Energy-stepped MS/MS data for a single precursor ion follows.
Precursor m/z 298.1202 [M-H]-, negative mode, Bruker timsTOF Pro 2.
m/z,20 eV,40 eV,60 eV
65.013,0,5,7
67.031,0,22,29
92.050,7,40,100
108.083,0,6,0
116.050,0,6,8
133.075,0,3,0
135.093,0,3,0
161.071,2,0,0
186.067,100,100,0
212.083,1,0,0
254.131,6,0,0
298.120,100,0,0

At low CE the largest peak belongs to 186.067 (C10H8N3O-); by high CE, 92.050 (C6H6N-) is largest.
1. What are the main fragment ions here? 186.067 C10H8N3O-; 92.050 C6H6N-; 67.031 C3H3N2-
2. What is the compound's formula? C16H17N3O3
3. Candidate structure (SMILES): O=C(O)c1cccc(NC(=O)c2ccn(C3CCCC3)n2)c1
4. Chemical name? 3-(1-cyclopentyl-1H-pyrazole-3-amido)benzoic acid
